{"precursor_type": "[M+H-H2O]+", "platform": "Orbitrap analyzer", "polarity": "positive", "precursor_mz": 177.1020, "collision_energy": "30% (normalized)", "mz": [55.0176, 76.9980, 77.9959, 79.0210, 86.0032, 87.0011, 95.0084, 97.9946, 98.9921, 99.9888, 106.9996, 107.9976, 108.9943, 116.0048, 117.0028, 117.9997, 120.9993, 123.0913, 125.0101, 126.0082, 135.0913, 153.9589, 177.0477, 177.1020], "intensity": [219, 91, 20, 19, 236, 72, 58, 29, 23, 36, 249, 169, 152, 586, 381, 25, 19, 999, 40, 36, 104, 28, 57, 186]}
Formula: C10H14N2O2
Smiles: O=C(O)CCn1ncc2c1CCCC2
